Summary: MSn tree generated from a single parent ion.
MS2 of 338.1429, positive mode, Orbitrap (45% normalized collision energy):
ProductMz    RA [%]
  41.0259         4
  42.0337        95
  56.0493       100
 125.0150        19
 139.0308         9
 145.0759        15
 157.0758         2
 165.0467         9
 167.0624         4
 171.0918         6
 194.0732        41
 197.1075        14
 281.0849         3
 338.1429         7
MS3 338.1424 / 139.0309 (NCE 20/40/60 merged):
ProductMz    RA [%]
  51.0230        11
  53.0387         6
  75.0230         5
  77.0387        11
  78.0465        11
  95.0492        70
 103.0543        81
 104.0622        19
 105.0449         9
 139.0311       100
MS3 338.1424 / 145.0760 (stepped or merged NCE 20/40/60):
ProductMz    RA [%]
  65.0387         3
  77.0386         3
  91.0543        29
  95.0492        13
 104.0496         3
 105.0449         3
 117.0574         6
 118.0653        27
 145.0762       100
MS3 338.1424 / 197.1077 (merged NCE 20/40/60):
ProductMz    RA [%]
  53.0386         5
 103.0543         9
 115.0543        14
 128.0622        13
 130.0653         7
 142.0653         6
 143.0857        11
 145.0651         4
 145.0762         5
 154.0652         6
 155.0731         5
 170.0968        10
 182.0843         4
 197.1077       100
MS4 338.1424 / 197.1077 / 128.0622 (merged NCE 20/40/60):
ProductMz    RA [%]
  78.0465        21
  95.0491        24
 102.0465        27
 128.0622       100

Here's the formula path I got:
C20H21ClN3+, minus C12H13N3 gives C8H8Cl+
C20H21ClN3+, minus C11H12ClN gives C9H9N2+
C20H21ClN3+, minus C7H8ClN gives C13H13N2+, minus C3H5N2 gives C10H8+
Adduct	[M+H]+
Formula	C20H20ClN3
Class	Diphenylmethanes
Smiles	Clc1ccc(C2(c3ccc(-c4cn[nH]c4)cc3)CCNCC2)cc1
